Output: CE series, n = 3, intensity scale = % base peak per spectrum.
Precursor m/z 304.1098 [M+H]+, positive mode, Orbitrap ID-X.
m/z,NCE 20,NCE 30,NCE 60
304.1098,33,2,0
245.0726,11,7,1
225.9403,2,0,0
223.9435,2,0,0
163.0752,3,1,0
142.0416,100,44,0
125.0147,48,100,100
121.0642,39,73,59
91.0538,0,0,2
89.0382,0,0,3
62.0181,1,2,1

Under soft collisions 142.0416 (C7H9ClN+) leads; under hard collisions 125.0147 (C7H6Cl+) leads.
Fragments	142.0416 C7H9ClN+; 125.0147 C7H6Cl+; 121.0642 C8H9O+
Formula	C17H18ClNO2
Class	Phenol ethers
Smiles	COc1ccc(CCC(=O)NCc2ccccc2Cl)cc1
